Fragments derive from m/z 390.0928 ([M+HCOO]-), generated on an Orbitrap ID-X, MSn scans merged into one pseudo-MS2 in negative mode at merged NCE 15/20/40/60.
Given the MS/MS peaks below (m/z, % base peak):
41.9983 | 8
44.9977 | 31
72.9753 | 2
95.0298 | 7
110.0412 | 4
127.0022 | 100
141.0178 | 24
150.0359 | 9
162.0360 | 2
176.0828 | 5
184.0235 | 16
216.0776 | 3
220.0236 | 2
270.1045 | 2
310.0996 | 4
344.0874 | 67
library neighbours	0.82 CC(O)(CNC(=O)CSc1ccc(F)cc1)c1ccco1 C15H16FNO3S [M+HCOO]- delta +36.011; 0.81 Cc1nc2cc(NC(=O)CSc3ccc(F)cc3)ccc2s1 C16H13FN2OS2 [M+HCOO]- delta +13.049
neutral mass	345.0947
candidate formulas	C17H16FN3O2S (-0.4 ppm), C15H18F2NO4P (+1.3 ppm), C12H19F3NO5P (-2.0 ppm), C12H16F5N3OS (+3.4 ppm); 42 CHNOPSFCl formulas within 5 ppm
formula	C17H16FN3O2S
fragments	344.0874 C17H15FN3O2S-, 141.0178 C7H6FS-, 127.0022 C6H4FS-
diagnostic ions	41.9983 = cyanate
groups	amide; thioether; benzene ring; furan; pyrazole; aryl fluoride
smiles	Cn1nccc1-c1ccc(CNC(=O)CSc2ccc(F)cc2)o1
